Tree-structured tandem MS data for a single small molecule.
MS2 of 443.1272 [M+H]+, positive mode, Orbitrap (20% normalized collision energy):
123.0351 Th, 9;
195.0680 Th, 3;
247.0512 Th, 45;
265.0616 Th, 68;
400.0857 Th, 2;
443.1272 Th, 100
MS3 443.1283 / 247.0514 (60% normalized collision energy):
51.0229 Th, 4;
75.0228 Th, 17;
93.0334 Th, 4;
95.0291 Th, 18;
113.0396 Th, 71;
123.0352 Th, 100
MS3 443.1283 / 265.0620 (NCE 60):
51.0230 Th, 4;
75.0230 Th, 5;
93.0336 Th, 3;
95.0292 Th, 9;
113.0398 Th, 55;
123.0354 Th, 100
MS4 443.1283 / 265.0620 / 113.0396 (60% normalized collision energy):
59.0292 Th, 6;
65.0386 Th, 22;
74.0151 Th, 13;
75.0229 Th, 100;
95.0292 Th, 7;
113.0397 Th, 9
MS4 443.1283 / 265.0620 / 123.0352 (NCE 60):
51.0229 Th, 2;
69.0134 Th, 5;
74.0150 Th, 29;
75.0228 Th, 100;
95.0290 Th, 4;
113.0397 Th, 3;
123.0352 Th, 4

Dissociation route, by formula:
C22H21ClFN4O3+, minus C10H13ClN2 gives C12H8FN2O3+
Formula: C22H20ClFN4O3
Smiles: COc1cc(=O)n(-c2ccc(F)cc2)nc1C(=O)N1CCN(c2cccc(Cl)c2)CC1
